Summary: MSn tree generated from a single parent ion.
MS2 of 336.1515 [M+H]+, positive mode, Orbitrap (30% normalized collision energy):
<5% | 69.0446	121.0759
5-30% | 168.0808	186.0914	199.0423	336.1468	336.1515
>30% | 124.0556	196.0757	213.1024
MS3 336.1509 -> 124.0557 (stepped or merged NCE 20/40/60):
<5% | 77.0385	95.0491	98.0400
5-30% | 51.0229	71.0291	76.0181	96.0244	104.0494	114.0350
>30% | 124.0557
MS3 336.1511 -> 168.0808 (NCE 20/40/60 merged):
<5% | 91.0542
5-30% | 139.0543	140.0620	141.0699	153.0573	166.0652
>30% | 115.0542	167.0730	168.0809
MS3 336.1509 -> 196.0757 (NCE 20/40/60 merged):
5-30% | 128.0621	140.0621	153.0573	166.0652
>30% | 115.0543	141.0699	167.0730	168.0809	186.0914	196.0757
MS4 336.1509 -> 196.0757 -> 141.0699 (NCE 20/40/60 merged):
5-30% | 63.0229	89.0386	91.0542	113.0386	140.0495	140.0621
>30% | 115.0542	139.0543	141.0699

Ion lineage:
C20H19FN3O+ -(C13H12N2O)-> C7H7FN+
C20H19FN3O+ -(C8H9FN2O)-> C12H10N+
C20H19FN3O+ -(C7H9FN2)-> C13H10NO+ -(C2HNO)-> C11H9+
- Proposed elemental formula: C20H18FN3O
- SMILES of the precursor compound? Cc1cccc(-c2cncc(C(=O)NC(C)c3ncccc3F)c2)c1
